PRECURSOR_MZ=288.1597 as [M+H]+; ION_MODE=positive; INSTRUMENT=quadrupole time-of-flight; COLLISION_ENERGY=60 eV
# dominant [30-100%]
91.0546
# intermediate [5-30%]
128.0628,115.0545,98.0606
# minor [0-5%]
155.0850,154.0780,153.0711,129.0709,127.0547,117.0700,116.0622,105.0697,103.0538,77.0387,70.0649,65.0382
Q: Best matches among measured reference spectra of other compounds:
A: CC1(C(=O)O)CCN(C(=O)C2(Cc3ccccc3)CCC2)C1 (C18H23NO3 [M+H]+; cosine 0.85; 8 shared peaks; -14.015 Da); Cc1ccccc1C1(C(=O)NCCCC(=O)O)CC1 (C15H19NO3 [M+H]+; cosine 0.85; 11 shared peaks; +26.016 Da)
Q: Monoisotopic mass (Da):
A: 287.1521
Q: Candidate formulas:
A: C8H23FN5O3P (+0.6 ppm), C17H21NO3 (+1.0 ppm), C10H21N7OS (-1.4 ppm); 16 CHNOPSFCl formulas within 10 ppm
Q: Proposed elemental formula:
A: C17H21NO3
Q: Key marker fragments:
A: 91.0546 = benzyl/tropylium
Q: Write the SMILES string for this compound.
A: c1ccccc1C1CC(CC(=O)NC2CC(C(=O)O)C2)C1
Q: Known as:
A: (1s,3s)-3-[2-(3-phenylcyclobutyl)acetamido]cyclobutane-1-carboxylic acid
